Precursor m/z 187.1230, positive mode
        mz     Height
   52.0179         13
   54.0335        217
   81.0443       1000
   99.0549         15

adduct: [M+H]+
formula: C12H14N2
fragments: 81.0443 C4H5N2+
class: Xylenes
groups: benzene ring; imidazole
name: Detomidine
smiles: Cc1cccc(Cc2cnc[nH]2)c1C
instrument: Orbitrap ID-X
collision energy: 60% (normalized)
